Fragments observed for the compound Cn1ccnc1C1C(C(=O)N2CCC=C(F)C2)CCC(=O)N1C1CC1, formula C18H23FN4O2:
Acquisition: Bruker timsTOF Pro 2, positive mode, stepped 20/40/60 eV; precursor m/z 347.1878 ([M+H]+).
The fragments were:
83.0614 <5>[C4H7N2+] 85.0459 <13>[C5H6F+] 95.0614 <9> 121.0768 <7> 128.0516 <6>[C6H7FNO+] 133.0768 <53> 135.0925 <7> 150.1035 <12> 161.0725 <50> 162.0808 <7> 163.0875 <5> 164.0728 <4> 174.1034 <6> 189.0668 <46>[C10H9N2O2+] 194.1097 <8>[C10H13FN3+] 202.1346 <6> 218.1296 <7> 246.1246 <100>[C13H16N3O2+] 290.1309 <45>[C15H17FN3O2+] 347.1883 <92>[C18H24FN4O2+]
CCS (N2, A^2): 180.0
